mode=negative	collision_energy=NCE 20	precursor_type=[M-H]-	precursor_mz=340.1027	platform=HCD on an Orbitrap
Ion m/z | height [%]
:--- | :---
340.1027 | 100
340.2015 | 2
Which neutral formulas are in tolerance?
C14H14F3N5O2 (+0.1 ppm), C17H13F2N5O (+3.4 ppm), C11H20F5NO3S (+4.6 ppm), C11H16ClN9O2 (-4.6 ppm); 34 CHNOPSFCl formulas within 5 ppm
Assigned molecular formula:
C14H14F3N5O2
Double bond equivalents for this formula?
9
